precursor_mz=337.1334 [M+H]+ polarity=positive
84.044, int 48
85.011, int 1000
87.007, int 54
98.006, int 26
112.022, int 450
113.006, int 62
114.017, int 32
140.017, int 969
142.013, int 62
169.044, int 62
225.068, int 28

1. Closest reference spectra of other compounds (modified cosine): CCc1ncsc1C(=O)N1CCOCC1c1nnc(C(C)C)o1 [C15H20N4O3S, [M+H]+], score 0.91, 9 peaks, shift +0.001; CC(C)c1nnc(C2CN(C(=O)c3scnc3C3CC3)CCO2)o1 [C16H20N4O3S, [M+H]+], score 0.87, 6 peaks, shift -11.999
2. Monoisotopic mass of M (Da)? 336.1256
3. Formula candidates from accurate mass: C15H20N4O3S (+1.5 ppm), C13H22F2N4S2 (+2.2 ppm), C9H21N8O2PS (+4.6 ppm), C14H25Cl2F3O (+7.9 ppm), C12H16N8O4 (-9.9 ppm); 66 CHNOPSFCl formulas within 10 ppm
4. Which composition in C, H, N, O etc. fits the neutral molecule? C15H20N4O3S
5. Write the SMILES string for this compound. CCc1ncsc1C(=O)N1CCOC(c2nnc(C(C)C)o2)C1
6. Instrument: Bruker timsTOF Pro 2
7. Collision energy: 60 eV
8. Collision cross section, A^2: 178.4
